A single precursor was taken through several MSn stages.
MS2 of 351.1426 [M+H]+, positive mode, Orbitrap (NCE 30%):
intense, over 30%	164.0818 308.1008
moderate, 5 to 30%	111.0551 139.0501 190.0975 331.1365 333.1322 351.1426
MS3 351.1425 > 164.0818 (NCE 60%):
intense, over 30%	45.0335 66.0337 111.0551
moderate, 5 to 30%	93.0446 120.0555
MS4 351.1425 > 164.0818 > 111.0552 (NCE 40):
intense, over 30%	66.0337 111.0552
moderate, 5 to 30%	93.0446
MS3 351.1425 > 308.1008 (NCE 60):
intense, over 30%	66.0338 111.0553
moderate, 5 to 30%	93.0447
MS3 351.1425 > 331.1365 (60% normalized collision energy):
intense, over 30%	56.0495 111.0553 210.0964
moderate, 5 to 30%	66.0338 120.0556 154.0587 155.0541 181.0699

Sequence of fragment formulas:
C17H18F3N4O+ -(C9H8F3N)-> C8H10N3O+ -(C3H3N)-> C5H7N2O+
C17H18F3N4O+ -(C2H5N)-> C15H13F3N3O+
C17H18F3N4O+ -(FH)-> C17H17F2N4O+
Elemental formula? C17H17F3N4O. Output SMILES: Cc1cncc(C(=O)N2CCN(c3cccc(C(F)(F)F)c3)CC2)n1.
